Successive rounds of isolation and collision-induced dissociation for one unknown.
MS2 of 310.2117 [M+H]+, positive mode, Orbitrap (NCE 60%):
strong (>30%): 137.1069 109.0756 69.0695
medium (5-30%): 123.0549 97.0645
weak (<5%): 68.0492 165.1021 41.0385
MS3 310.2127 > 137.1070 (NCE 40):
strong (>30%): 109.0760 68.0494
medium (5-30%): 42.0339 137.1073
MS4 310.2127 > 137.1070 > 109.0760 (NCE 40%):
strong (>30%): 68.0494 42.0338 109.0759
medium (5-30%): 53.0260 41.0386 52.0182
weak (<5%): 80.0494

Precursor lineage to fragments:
C16H28N3O3+ -(C8H15NO3)-> C8H13N2+ -(C2H4)-> C6H9N2+
Empirical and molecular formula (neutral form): C16H27N3O3. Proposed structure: CCn1nc(C)c(CC(=O)NC(C)(C)CCC(=O)OC)c1C.
